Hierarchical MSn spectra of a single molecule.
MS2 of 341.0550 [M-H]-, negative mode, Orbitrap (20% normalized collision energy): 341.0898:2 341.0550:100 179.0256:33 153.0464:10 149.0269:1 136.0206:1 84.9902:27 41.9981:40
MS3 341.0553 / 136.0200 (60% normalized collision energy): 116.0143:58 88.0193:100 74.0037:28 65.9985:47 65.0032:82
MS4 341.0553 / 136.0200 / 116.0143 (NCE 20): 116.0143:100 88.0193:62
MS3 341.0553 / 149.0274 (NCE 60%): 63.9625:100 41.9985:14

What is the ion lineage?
C15H9F4N2O3-, minus C8H6F3NO2 gives C7H3FNO-, minus FH gives C7H2NO-
FORMULA: C15H10F4N2O3
SMILES: NC(=O)c1cc(NC(=O)c2ccccc2OC(F)(F)F)ccc1F
